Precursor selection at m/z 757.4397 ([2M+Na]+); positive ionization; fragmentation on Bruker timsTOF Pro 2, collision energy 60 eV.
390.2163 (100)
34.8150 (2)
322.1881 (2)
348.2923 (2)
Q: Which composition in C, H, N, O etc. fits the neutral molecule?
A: C22H29N3O2
Q: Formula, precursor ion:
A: C44H58N6NaO4+
Q: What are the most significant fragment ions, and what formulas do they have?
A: 390.2163 C22H29N3NaO2+
Q: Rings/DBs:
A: 10
